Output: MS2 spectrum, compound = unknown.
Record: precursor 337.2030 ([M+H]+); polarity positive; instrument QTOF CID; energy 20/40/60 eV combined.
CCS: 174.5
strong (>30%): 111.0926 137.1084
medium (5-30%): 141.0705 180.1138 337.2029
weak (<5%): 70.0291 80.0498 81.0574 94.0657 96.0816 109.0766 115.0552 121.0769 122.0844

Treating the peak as [M+H]+ leaves a neutral of 337.2030 - 1.0073 = 336.1957 Da.
Accurate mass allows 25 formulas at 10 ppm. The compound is C20H24N4O (+2.1 ppm, 11 rings plus double bonds).
Interpreting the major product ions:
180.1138 C9H14N3O+, loss of C11H11N
141.0705 C11H9+, loss of C9H16N4O
137.1084 C8H13N2+, loss of C12H12N2O
111.0926 C6H11N2+, loss of C14H14N2O
Cleavage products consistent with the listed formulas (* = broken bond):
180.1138 *C(=O)NC(C)c1c(C)nn(C)c1C
141.0705 *Cc1ccc2ccccc2c1
137.1084 *C(C)c1c(C)nn(C)c1C
111.0926 *c1c(C)nn(C)c1C
So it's c1ccc2ccc(CNC(=O)NC(C)c3c(C)nn(C)c3C)cc2c1, which fits C20H24N4O.
